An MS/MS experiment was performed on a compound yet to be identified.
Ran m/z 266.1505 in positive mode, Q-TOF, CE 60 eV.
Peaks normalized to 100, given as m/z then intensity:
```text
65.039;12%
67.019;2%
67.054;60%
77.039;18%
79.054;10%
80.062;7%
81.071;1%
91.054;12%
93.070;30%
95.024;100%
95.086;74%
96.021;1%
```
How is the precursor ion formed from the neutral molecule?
[M+H]+
What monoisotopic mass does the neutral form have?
265.1426
Write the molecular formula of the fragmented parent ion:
C13H20N3O3+
Major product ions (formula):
95.086 C7H11+, 95.024 C4H3N2O+, 67.054 C5H7+
Can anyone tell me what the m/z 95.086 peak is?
C7H11+
What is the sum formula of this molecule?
C13H19N3O3
Compute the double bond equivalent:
6
Notes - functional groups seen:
ester; amide; methoxy; pyrazole
Which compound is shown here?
methyl 2-(1H-pyrazole-3-amido)cycloheptane-1-carboxylate
Give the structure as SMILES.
COC(=O)C1CCCCCC1NC(=O)c1cc[nH]n1
